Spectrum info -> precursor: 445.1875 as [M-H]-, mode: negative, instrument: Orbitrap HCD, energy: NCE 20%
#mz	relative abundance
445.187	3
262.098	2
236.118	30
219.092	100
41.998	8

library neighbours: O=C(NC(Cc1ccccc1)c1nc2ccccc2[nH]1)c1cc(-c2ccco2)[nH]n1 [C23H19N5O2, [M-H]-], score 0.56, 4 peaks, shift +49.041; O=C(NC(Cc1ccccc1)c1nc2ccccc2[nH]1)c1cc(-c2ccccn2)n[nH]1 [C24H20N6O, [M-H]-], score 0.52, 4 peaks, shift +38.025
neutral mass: 446.1954
formula: C25H26N4O4
fragments: 236.118 C15H14N3-; 41.998 CNO-
smiles: COc1cc(NC(=O)NCC(c2cccnc2)c2c[nH]c3ccccc23)cc(OC)c1OC
name: 1-[2-(1H-INDOL-3-YL)-2-(PYRIDIN-3-YL)ETHYL]-3-(3,4,5-TRIMETHOXYPHENYL)UREA
